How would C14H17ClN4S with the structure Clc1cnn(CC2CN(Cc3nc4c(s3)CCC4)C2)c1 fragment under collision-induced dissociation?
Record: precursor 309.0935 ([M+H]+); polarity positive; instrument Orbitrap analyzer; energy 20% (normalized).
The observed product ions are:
138.0372;0.26
167.0638;0.02
184.0637;0.23
309.0936;1.00
